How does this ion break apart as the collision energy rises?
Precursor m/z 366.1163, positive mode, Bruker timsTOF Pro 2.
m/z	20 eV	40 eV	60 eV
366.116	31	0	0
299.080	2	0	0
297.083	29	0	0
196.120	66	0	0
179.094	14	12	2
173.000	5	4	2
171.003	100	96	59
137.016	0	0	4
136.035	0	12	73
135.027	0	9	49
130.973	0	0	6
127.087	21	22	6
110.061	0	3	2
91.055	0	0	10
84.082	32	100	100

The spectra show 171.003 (C8H8ClS+) as the strongest signal at low energy, with 84.082 (C5H10N+) taking its place at high energy.
ADDUCT: [M+H]+
FRAGMENTS: 297.083 C14H18ClN2OS+; 196.120 C8H14N5O+; 171.003 C8H8ClS+; 136.035 C8H8S+; 135.027 C8H7S+; 127.087 C6H11N2O+; 84.082 C5H10N+
FORMULA: C16H20ClN5OS
SMILES: O=C(NC1CCCc2sc(Cl)cc21)N1CCCC(n2cncn2)C1
